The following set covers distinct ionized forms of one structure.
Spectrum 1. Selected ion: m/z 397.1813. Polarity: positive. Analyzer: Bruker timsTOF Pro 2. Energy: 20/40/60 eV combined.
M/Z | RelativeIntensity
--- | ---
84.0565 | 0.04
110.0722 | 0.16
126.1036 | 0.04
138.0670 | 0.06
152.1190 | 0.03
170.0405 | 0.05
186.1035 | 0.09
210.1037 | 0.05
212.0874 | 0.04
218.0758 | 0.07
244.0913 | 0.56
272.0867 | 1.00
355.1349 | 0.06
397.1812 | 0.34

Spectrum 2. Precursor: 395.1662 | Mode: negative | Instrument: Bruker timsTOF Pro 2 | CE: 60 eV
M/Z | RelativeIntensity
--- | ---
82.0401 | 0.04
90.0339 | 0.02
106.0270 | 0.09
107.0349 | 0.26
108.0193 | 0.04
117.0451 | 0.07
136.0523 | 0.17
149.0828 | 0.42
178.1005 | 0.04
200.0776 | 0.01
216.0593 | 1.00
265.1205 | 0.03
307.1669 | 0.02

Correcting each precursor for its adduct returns 396.1740 from 397.1813 as [M+H]+; 396.1735 from 395.1662 as [M-H]-.
Formula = C20H24N6OS
Fragments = from the [M-H]- precursor, 216.0593 C11H10N3S-; 136.0523 C6H6N3O-; 108.0193 C4H2N3O-; 82.0401 C3H4N3-
Smiles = CC(Sc1nc(C2CC2)n(-c2ccccc2)n1)C(=O)Nc1ccnn1C(C)C
